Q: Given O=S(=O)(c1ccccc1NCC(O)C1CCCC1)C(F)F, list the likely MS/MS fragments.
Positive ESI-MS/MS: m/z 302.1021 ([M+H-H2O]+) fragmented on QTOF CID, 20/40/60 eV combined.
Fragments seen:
strong (>30%): 302.1023 220.0245
medium (5-30%): 234.0391 208.0242 152.0166 124.0218 119.0723 118.0657 104.0506 95.0865 80.0499
CCS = 163.6
